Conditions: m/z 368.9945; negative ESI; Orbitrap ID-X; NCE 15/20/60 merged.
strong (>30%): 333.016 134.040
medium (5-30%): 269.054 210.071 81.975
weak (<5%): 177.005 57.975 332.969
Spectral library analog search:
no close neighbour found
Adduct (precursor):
[M+Cl]-
Give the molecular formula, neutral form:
C15H11FN2O2S2
Key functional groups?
sulfonamide; benzene ring; aryl fluoride
Compound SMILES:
NS(=O)(=O)c1ccc(-c2sncc2-c2ccc(F)cc2)cc1
